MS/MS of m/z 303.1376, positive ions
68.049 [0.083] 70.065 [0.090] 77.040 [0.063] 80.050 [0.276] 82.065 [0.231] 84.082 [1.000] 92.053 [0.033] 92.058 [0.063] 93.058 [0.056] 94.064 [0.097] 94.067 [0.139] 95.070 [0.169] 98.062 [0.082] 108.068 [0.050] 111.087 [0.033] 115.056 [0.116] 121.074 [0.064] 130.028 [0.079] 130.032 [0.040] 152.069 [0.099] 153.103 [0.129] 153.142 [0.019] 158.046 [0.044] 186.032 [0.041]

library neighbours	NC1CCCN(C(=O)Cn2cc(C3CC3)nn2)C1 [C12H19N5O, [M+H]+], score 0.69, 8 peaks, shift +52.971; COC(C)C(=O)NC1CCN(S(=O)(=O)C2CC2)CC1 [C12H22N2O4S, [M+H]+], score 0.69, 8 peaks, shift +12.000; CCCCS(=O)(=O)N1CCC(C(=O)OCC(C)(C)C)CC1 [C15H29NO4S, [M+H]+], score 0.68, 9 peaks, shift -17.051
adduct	[M+H-H2O]+
neutral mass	320.1406
formula	C13H24N2O5S
smiles	CCCCS(=O)(=O)N1CCC(C(=O)NCCC(=O)O)CC1
instrument	Bruker timsTOF Pro 2
collision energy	60 eV
ccs	164.4
